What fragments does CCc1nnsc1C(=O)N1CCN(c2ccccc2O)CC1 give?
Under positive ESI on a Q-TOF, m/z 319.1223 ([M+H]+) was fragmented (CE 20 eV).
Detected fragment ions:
205.0969 [28.6]
188.1055 [6.8]
177.1028 [100.0]
154.0691 [3.4]
154.0303 [14.8]
113.0048 [24.4]
Ion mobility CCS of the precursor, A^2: 172.9
